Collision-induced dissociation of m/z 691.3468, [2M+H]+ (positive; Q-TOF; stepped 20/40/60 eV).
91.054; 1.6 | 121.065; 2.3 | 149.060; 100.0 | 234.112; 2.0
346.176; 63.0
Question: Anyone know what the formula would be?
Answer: C18H23N3O4
Question: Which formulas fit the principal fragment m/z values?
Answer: 346.176 C18H24N3O4+; 149.060 C9H9O2+
Question: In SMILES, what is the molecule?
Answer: COc1cc(C(=O)N2CCOCC2c2noc(C(C)C)n2)ccc1C
